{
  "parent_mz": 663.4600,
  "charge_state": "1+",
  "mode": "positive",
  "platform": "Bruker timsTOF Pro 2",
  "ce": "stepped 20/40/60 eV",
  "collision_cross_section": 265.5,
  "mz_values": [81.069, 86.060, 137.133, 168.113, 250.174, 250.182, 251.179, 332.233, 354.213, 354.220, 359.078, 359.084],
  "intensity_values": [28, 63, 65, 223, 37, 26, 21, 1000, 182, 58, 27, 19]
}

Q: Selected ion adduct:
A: [2M+H]+
Q: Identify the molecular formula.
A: C19H29N3O2
Q: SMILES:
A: Cn1cc(C2CN(C(=O)C3CCC4CCCCC4C3)CCO2)cn1
Q: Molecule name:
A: 4-(decahydronaphthalene-2-carbonyl)-2-(1-methyl-1H-pyrazol-4-yl)morpholine
